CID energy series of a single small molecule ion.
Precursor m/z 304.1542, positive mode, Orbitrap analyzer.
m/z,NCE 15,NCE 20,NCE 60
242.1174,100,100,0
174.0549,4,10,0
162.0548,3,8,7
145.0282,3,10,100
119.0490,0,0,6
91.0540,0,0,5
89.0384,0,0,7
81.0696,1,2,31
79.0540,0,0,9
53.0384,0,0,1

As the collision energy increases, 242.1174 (C15H16NO2+) gives way to 145.0282 (C9H5O2+) as the dominant ion.
1. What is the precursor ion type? [M+H]+
2. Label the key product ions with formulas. 242.1174 C15H16NO2+; 174.0549 C10H8NO2+; 145.0282 C9H5O2+; 81.0696 C6H9+
3. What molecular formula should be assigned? C17H21NO4
4. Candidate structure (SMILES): O=C(NCC1(OCCO)CCCC1)c1cc2ccccc2o1
